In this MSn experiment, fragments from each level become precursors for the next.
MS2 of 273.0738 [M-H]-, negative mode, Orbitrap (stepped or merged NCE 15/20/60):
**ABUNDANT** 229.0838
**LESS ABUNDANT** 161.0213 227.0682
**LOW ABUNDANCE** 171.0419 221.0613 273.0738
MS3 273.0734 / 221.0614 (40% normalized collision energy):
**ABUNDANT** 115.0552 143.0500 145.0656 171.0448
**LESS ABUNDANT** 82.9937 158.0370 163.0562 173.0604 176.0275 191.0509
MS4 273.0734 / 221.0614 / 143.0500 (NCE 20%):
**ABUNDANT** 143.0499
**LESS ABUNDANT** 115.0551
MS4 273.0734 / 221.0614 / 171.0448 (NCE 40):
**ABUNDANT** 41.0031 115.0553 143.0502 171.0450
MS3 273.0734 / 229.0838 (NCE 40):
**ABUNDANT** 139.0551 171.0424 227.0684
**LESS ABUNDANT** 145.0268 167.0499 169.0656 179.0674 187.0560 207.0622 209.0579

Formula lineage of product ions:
C13H12F3O3-, minus CH2F2 gives C12H10FO3-, minus C2H3FO2 gives C10H7O-
C13H12F3O3-, minus CH2F2 gives C12H10FO3-, minus CH3FO gives C11H7O2-
C13H12F3O3-, minus CO2 gives C12H12F3O-
What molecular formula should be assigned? C13H13F3O3
Predicted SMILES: O=C(O)C1(c2cccc(C(F)(F)F)c2)CCOCC1
